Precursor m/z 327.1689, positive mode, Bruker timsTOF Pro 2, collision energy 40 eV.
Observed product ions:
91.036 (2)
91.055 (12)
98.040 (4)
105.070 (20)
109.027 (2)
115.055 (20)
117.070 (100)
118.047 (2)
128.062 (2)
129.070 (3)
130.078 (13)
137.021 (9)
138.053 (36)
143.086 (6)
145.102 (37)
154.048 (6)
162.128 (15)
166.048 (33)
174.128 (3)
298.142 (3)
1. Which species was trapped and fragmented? [M+H]+
2. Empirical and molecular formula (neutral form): C17H21F3N2O
3. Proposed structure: Cc1ccccc1C1(CNC(=O)C2CNCC2C(F)(F)F)CC1
